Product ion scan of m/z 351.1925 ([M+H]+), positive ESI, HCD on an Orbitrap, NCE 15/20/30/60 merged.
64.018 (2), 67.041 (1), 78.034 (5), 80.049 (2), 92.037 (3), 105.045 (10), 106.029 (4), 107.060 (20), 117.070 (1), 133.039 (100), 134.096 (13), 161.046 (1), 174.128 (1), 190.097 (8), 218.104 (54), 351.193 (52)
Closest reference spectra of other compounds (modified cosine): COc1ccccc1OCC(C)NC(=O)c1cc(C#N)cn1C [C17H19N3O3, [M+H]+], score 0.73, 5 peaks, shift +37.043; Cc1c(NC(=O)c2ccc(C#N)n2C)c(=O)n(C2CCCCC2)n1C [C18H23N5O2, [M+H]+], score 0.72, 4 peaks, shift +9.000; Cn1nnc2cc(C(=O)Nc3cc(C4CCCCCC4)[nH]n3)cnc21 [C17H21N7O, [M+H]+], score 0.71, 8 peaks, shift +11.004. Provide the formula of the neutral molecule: C19H22N6O. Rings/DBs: 12. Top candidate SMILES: CC(CNC(=O)c1cnc2c(c1)nnn2C)N1CCc2ccccc2C1.
